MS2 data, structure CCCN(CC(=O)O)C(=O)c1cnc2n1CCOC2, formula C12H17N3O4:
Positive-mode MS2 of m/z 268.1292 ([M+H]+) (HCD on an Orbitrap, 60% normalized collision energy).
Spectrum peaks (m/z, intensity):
41.0384 -> I=168; 43.0541 -> I=148; 58.0285 -> I=132; 68.0492 -> I=213; 72.0804 -> I=302; 81.0444 -> I=827; 82.0284 -> I=182; 93.0443 -> I=158; 95.0601 -> I=876; 109.0393 -> I=175; 121.0393 -> I=224; 124.0627 -> I=364; 125.0342 -> I=333; 125.0706 -> I=872; 139.0499 -> I=1000; 150.0659 -> I=189; 151.0499 -> I=231; 169.0605 -> I=535; 180.0766 -> I=708; 181.0843 -> I=184
